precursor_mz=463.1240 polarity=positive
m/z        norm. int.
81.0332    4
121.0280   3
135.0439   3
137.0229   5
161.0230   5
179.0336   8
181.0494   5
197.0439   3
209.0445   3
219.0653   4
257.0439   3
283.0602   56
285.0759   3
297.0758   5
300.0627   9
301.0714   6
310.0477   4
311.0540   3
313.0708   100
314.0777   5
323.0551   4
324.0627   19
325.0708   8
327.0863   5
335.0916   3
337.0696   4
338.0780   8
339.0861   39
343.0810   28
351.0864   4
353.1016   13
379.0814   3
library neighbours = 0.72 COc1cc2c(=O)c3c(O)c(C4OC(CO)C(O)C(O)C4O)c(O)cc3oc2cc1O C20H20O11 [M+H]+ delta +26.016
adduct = [M+H]+
formula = C22H22O11
neutral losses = C6H12O6 (a hexose) to 283.0602
rdbe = 12
class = Phenylpropanoids and polyketides > Flavonoids
np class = Shikimates and Phenylpropanoids / Flavonoids
smiles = c1(O)ccc(-c2cc(=O)c3c(O)c(C4OC(CO)C(O)C(O)C4O)c(OC)cc3o2)cc1O
name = Swertiajaponin
reported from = Swertia japonica, Swertia leducii, Knautia montana, among others
instrument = Orbitrap ID-X
collision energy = 60% (normalized)
